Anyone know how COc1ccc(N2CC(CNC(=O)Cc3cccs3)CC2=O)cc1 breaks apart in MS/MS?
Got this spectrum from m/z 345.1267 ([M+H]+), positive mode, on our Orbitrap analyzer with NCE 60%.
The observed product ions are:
**+++ > 30 %** 97.010 [C5H5S+],98.060 [C5H8NO+],123.067 [C7H9NO+]
**++ 5–30 %** 55.054 [C4H7+],108.044 [C6H6NO+],122.060 [C7H8NO+],124.075 [C7H10NO+],125.005 [C6H5OS+],136.075 [C8H10NO+],204.102 [C12H14NO2+]
**+ ≤ 5 %** 53.038 [C4H5+],55.017 [C3H3O+],80.049 [C5H6N+],160.075 [C10H10NO+],162.055 [C9H8NO2+],162.091 [C10H12NO+],174.091 [C11H12NO+],176.107 [C11H14NO+],221.128 [C12H17N2O2+]
